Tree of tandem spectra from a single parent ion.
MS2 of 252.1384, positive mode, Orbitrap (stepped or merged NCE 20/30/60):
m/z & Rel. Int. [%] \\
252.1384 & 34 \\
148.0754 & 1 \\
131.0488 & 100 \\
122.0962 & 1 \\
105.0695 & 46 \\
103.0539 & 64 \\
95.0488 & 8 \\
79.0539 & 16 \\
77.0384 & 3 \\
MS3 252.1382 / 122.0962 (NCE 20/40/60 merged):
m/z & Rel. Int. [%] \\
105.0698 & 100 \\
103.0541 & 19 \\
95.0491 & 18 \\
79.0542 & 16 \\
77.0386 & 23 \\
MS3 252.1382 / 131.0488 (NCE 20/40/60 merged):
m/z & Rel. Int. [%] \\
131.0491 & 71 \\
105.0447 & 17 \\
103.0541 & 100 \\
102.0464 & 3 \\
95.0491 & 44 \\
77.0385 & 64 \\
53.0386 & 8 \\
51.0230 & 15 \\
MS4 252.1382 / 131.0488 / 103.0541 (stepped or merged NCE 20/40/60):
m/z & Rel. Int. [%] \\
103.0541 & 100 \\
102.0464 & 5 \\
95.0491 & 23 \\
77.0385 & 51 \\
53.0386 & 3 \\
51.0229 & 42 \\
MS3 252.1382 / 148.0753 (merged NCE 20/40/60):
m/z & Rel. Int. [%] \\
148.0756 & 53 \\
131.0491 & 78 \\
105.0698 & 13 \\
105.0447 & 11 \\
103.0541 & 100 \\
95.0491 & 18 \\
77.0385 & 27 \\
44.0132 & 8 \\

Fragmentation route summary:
C17H18NO+, minus C9H6O gives C8H12N+
C17H18NO+, minus C8H11N gives C9H7O+, minus CO gives C8H7+
C17H18NO+, minus C8H8 gives C9H10NO+
Ion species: [M+H]+
What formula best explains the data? C17H17NO
Q: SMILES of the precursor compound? c1cccc(C=CC(=O)NCCc2ccccc2)c1
What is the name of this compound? N-Phenethylcinnamamide
Most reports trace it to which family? Asteraceae
